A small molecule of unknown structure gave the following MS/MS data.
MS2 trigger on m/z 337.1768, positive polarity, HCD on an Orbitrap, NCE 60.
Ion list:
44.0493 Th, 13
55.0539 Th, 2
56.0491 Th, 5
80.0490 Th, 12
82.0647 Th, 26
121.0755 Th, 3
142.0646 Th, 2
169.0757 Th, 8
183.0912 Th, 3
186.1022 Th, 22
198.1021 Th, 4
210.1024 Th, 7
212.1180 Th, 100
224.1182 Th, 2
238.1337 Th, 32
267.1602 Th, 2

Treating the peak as [M+H]+ leaves a neutral of 337.1768 - 1.0073 = 336.1695 Da.
The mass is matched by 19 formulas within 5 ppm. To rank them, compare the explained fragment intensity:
C18H20N6O -1.0 ppm, 100%
C10H24N8O3S +0.9 ppm, 99%
C15H21FN6O2 -4.4 ppm, 83%
C10H22ClFN10 -1.9 ppm, 82%
C17H24N2O5 +3.0 ppm, 67%
The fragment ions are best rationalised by C18H20N6O (delta -1.0 ppm, RDBE 12).
Assign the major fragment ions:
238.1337 C15H16N3+, loss of C3H5N3O
212.1180 C13H14N3+, loss of C5H7N3O
186.1022 C11H12N3+, loss of C7H9N3O
82.0647 C5H8N+, loss of C13H13N5O
44.0493 C2H6N+, loss of C16H15N5O
Putative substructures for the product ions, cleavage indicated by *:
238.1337 *CCN(CC*)c1ccc(-c2ccccc2C)nn1
186.1022 *N(*)c1ccc(-c2ccccc2C)nn1
Candidate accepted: c1cccc(C)c1-c1ccc(N2CCN(Cc3nnco3)CC2)nn1, C18H20N6O.
